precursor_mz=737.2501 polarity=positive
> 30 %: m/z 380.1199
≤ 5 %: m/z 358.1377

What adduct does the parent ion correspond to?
[2M+Na]+
What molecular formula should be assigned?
C16H18F3N3O3
Instrument:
Bruker timsTOF Pro 2
Collision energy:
20 eV
CCS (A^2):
258.3
